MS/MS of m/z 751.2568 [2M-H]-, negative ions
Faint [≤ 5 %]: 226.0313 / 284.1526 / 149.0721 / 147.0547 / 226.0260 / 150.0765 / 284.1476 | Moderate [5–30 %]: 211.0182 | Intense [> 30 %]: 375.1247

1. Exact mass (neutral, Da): 376.1318
2. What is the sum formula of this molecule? C16H20N6O3S
3. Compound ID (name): 4-({3-ethyl-[1,2]oxazolo[5,4-b]pyridin-5-yl}sulfonyl)-2-(1H-imidazol-2-yl)-1-methylpiperazine
4. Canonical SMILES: CCc1noc2ncc(S(=O)(=O)N3CCN(C)C(c4ncc[nH]4)C3)cc12
5. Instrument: Bruker timsTOF Pro 2
6. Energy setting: 20/40/60 eV combined
7. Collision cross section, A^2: 244.1
